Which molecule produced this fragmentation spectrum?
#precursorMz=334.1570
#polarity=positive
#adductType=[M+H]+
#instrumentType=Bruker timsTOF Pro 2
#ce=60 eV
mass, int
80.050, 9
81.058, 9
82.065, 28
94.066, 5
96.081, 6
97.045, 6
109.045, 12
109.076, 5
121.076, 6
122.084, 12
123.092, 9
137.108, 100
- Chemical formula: C17H20FN3O3
- Proposed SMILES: Cc1nn(C)c(C)c1C(C)C(=O)NC(C(=O)O)c1ccccc1F
- Known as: 2-(2-fluorophenyl)-2-[2-(1,3,5-trimethyl-1H-pyrazol-4-yl)propanamido]acetic acid
